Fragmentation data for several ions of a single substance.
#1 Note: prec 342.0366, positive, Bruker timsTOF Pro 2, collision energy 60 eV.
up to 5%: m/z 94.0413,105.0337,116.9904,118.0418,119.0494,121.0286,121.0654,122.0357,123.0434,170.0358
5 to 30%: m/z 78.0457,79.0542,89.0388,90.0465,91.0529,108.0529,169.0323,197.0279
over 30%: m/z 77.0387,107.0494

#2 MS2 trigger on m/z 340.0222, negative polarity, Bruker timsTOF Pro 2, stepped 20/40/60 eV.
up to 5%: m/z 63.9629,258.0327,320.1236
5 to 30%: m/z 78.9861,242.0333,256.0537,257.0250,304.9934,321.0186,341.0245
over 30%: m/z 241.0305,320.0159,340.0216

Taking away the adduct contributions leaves 341.0293 from 342.0366 as [M+H]+; 341.0295 from 340.0222 as [M-H]-.
{"formula": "C15H13ClFNO3S", "fragments": "from the [M-H]- precursor, 320.0159 C15H11ClNO3S-, 304.9934 C14H8ClNO3S-, 78.9861 CH3O2S-, 63.9629 O2S-", "smiles": "c1(F)c(Cl)cccc1NC(=O)c1cc(S(C)(=O)=O)ccc1C", "name": "N-(3-chloro-2-fluorophenyl)-5-methanesulfonyl-2-methylbenzamide"}
